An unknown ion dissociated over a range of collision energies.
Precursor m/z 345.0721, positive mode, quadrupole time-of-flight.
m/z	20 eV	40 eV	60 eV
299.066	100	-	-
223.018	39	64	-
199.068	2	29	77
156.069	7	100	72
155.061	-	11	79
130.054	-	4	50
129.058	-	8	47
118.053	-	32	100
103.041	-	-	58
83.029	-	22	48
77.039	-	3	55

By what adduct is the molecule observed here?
[M+H]+
Q: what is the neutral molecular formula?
C14H14F2N2O4S
Structure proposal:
CS(=O)(=O)c1ccc(-c2noc(C(F)(F)C3(O)CCC3)n2)cc1
